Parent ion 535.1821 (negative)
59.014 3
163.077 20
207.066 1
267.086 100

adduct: [M-H]-
candidate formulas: C26H32O12 (0.0 ppm), C17H38Cl2N8O3S2 (+1.6 ppm), C24H35Cl2F5O3 (+1.9 ppm), C20H33F4N2O8P (-3.2 ppm), C21H34FN4O7PS (+4.5 ppm); 253 CHNOPSFCl formulas within 5 ppm
formula: C26H32O12
diagnostic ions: 59.014 = acetate or sugar cross-ring ion
rdbe: 11
smiles: CC(=O)OC(C)C(O)(Cc1ccc(O)cc1)C(=O)OCc1ccc(OC2OC(CO)C(O)C(O)C2O)cc1
instrument: Orbitrap ID-X
collision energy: NCE 20%
